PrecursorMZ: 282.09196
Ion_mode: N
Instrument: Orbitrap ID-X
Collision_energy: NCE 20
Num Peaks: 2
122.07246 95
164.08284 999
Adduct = [M-H]-
Candidate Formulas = C12H17N3O3S (+0.6 ppm), C10H19FNO5P (+2.6 ppm), C15H13F4N (+2.9 ppm), C9H15F2N3O5 (+4.4 ppm); 14 CHNOPSFCl formulas within 5 ppm
Formula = C12H17N3O3S
Precursor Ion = C12H16N3O3S-
Rdbe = 6
Groups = amide; sulfone; pyrazole
Smiles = CC(=O)Nc1cc(C2CC2)nn1C1CCS(=O)(=O)C1
